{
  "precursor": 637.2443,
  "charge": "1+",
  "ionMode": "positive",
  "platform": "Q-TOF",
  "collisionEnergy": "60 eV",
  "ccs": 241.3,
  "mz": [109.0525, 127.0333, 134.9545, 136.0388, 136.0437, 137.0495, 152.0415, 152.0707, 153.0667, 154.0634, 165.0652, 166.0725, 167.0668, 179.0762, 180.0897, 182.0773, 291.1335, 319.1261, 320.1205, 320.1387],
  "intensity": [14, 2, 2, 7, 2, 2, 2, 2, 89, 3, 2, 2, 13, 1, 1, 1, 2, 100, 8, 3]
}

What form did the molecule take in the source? [2M+H]+. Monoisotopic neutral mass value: 318.1180. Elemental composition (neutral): C17H16F2N2O2. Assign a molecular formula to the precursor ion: C34H33F4N4O4+. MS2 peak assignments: 167.0668 C10H9F2+; 136.0388 C7H6NO2+. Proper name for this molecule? N-[cyclopropyl(2,5-difluorophenyl)methyl]-1-methyl-2-oxo-1,2-dihydropyridine-4-carboxamide. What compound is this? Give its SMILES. c1(F)ccc(F)c(C(NC(=O)c2ccn(C)c(=O)c2)C2CC2)c1.
